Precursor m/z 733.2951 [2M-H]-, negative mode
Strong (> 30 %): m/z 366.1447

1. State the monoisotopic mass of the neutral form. 367.1508
2. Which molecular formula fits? C18H20F3N3O2
3. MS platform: Bruker timsTOF Pro 2
4. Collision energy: 20 eV
5. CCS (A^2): 256.3
